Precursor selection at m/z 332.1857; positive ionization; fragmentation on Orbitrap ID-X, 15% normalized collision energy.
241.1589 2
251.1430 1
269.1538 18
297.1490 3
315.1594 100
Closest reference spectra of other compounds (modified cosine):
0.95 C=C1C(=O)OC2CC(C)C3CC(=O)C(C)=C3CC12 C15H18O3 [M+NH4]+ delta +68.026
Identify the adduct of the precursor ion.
[M+NH4]+
Formulas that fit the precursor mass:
C19H22O4 (+0.2 ppm), C11H24ClFN4O3 (-0.7 ppm), C13H23N4O3P (+3.5 ppm), C12H19F5N4 (-3.5 ppm); 18 CHNOPSFCl formulas within 5 ppm
What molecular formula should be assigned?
C19H22O4
